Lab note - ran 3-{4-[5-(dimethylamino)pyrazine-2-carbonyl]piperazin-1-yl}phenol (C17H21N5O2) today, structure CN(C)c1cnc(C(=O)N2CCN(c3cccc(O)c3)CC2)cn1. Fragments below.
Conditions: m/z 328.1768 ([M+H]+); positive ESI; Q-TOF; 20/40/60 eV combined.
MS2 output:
#m/z (Th)	int (%)
80.037	16
95.061	56
122.072	15
150.067	100
193.109	3
328.177	21
CCS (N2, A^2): 181.9
